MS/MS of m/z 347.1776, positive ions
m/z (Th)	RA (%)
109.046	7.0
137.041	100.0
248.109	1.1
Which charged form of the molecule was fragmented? [M+H]+. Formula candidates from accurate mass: C19H23FN2O3 (+3.0 ppm), C13H25F3N2O5 (-3.6 ppm), C15H22N8S (+4.4 ppm), C13H28F2N2O4S (-10.0 ppm); 56 CHNOPSFCl formulas within 10 ppm. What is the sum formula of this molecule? C19H23FN2O3. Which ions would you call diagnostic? 109.046 = fluorobenzyl. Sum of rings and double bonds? 9. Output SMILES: Cc1cc(C(=O)N2C(C(=O)N3CCCC3)CC3OCCC32)ccc1F. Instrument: Bruker timsTOF Pro 2. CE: 40 eV. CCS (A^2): 179.9.
